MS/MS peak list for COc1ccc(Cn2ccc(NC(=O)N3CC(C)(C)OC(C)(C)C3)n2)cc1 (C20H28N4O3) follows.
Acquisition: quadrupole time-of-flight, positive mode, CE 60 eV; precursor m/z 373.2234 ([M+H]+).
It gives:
77.0391 10 C6H5+
78.0467 7 C6H6+
91.0547 10 C7H7+
106.0417 3 C5H4N3+
121.0652 100 C8H9O+
